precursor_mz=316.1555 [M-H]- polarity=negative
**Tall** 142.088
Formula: C18H23NO4
Fragments: 142.088 C7H12NO2-
Smiles: CC1CC(C(=O)O)CN(C(=O)Cc2ccc3c(c2)CCCO3)C1
Instrument: Orbitrap ID-X
Collision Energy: NCE 30%
